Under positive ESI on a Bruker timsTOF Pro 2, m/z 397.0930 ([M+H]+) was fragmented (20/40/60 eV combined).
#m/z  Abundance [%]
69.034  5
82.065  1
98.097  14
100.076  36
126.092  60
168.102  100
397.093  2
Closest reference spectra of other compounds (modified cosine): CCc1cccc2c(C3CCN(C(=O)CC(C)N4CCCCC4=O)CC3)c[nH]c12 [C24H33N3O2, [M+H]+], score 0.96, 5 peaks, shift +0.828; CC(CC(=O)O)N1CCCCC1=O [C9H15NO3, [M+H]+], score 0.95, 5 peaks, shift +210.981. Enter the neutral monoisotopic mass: 396.0849. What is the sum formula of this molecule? C18H22BrFN2O2. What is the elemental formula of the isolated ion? C18H23BrFN2O2+. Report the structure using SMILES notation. CC(CC(=O)N1CCc2c(Br)ccc(F)c2C1)N1CCCCC1=O.
